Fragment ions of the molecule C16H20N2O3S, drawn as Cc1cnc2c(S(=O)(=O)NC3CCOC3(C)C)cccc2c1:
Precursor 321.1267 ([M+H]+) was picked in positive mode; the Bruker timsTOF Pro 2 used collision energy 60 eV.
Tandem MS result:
dominant | 115.055, 142.065 [C10H8N+]
intermediate | 116.054 [C5H10NS+], 140.050 [C10H6N+], 141.057, 162.037 [C9H8NS+]
minor | 89.039, 100.076 [C5H10NO+], 190.033 [C10H8NOS+]
Collision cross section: 173.8
